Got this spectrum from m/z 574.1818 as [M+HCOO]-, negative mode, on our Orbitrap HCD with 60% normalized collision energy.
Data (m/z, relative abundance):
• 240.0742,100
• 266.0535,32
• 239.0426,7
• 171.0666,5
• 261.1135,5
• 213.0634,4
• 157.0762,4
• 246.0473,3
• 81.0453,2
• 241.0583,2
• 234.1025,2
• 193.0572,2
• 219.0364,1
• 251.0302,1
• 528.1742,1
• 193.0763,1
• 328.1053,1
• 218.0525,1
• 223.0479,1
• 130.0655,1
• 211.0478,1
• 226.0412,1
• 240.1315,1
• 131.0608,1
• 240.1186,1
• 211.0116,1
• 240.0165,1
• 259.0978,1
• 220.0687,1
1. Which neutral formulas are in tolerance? C28H22F3N7O (-0.4 ppm), C17H36FNO14S (-0.9 ppm), C19H25F2N9O7 (-1.7 ppm); 209 CHNOPSFCl formulas within 5 ppm
2. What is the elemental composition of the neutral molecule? C28H22F3N7O
3. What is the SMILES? Cc1cn(-c2cc(NC(=O)c3ccc(C)c(Nc4nccc(-c5cccnc5)n4)c3)cc(C(F)(F)F)c2)cn1
4. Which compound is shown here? Nilotinib
